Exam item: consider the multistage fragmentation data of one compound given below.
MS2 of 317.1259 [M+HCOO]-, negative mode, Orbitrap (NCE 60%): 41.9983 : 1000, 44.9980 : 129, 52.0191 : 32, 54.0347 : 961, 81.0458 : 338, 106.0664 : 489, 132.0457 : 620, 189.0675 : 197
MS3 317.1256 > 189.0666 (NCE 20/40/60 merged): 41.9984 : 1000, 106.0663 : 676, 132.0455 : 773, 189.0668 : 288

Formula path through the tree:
C15H17N4O4- -(C5H8N2O2)-> C10H9N2O2-
- Molecular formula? C14H16N4O2
- In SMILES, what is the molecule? CNC(=O)c1ccc(C)c(NC(=O)c2ccnn2C)c1
